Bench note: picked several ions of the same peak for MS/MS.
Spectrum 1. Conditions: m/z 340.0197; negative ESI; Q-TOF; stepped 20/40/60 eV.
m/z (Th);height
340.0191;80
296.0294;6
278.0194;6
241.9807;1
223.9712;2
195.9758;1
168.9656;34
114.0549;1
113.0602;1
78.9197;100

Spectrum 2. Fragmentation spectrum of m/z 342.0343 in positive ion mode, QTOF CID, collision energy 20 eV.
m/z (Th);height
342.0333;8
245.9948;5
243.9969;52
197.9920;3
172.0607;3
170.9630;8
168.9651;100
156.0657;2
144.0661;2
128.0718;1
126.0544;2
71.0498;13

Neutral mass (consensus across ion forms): 341.0270 from 340.0197 as [M-H]-, 341.0270 from 342.0343 as [M+H]+
Formula	C14H16BrNO4
Fragments	from the [M-H]- precursor, 296.0294 C13H15BrNO2-; 278.0194 C13H13BrNO-; 168.9656 C7H6Br-; 78.9197 Br-
Smiles	OC(=O)CN(Cc1cccc(Br)c1)C(=O)C1CCCO1
Name	2-{N-[(3-bromophenyl)methyl]-1-(oxolan-2-yl)formamido}acetic acid
